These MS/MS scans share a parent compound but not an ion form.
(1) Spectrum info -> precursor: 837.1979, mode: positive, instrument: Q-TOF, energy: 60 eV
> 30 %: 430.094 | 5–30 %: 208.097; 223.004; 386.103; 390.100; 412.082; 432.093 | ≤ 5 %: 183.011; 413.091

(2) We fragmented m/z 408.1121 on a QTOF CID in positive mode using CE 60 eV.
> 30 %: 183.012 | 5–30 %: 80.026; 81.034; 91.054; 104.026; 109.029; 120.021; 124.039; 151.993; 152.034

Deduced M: 407.1043 from 837.1979 as [2M+Na]+; 407.1048 from 408.1121 as [M+H]+.
1. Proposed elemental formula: C19H21NO7S
2. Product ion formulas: from the [M+H]+ precursor, 183.012 C8H7O3S+, 151.993 C7H4O2S+, 104.026 C7H4O+
3. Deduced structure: CCOc1cc(NC(=O)c2ccccc2S(C)(=O)=O)c(C(=O)O)cc1OCC
4. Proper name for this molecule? 4,5-diethoxy-2-(2-methanesulfonylbenzamido)benzoic acid
